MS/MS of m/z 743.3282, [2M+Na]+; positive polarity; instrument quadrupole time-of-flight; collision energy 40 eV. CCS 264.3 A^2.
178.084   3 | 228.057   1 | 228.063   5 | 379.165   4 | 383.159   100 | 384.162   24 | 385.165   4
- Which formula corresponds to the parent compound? C19H24N2O5
- Ion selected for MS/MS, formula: C38H48N4NaO10+
- Major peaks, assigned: 383.159 C19H24N2NaO5+, 228.063 C11H11NNaO3+
- Structural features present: carboxylic acid, amide, lactam, benzene ring
- What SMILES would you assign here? C1COCCC1N(CCC(=O)O)C(=O)C1CC(=O)N(C)c2ccccc21
